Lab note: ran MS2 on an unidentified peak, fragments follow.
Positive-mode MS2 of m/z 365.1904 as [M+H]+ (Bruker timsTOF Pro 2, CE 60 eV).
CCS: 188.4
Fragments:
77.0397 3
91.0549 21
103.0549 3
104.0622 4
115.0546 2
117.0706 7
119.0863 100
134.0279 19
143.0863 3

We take [M+H]+, so the intact neutral weighs 365.1904 - 1.0073 = 364.1831 Da.
Considering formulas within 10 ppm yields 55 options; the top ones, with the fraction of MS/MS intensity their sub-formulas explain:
C19H26ClFN4 +0.3 ppm, 100%
C17H22F2N6O +2.2 ppm, 100%
C19H28N2O3S +2.9 ppm, 100%
C20H21FN6 +5.4 ppm, 100%
Tie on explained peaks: C19H28N2O3S vs C20H21FN6. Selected C19H28N2O3S at +2.9 ppm, RDBE 7.
Interpreting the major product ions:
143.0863 C11H11+, loss of C8H18N2O3S
134.0279 C4H8NO2S+, loss of C15H21NO
119.0863 C9H11+, loss of C10H18N2O3S
117.0706 C9H9+, loss of C10H20N2O3S
104.0622 C8H8+, loss of C11H21N2O3S
103.0549 C8H7+, loss of C11H22N2O3S
91.0549 C7H7+, loss of C12H22N2O3S
Observed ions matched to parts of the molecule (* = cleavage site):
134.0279 *CN1CCCS1(=O)=O
104.0622 *c1ccc(C)c(C)c1
103.0549 *c1ccc(C)c(C)c1
What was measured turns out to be O=S1(=O)CCCN1CCC(=O)NCC1(c2ccc(C)c(C)c2)CCC1, i.e. C19H28N2O3S.
